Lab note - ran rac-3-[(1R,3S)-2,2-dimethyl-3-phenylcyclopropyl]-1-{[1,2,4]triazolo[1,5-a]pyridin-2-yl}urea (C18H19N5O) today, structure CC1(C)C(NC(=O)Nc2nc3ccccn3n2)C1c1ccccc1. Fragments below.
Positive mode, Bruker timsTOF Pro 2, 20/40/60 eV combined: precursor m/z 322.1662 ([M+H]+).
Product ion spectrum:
Ion m/z: 322.167; 225.114; 190.073; 178.074; 162.129; 161.047; 145.102; 135.068; 130.078; 129.071; 120.082; 117.071; 115.055; 105.071; 103.055; 91.055
height: 107; 30; 172; 141; 222; 999; 257; 134; 47; 27; 25; 111; 53; 52; 27; 262
ion: C18H20N5O+; -; C8H8N5O+; C7H8N5O+; C11H16N+; C7H5N4O+; C11H13+; C6H7N4+; C10H10+; C10H9+; C8H10N+; C9H9+; C9H7+; C8H9+; C8H7+; C7H7+
CCS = 181.0
